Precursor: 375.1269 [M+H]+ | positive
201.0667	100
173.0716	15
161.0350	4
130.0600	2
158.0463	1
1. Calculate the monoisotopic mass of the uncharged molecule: 374.1190
2. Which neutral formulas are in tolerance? C18H16F2N4O3 (+1.5 ppm), C15H29Cl2O4P (+4.2 ppm), C15H26Cl2F2N2S (+9.2 ppm); 121 CHNOPSFCl formulas within 10 ppm
3. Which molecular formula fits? C18H16F2N4O3
4. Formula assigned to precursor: C18H17F2N4O3+
5. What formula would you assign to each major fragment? 161.0350 C8H5N2O2+
6. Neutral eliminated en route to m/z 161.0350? C10H12F2N2O
7. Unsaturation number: 12
8. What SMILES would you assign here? c1cc(CNC(=O)c2ccc3c(c2)[nH]c(=O)n3C2CC2)ncc1OC(F)F
9. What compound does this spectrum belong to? 1-cyclopropyl-N-{[5-(difluoromethoxy)pyridin-2-yl]methyl}-2-oxo-2,3-dihydro-1H-1,3-benzodiazole-5-carboxamide
10. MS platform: Bruker timsTOF Pro 2
11. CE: 40 eV
12. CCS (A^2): 192.4
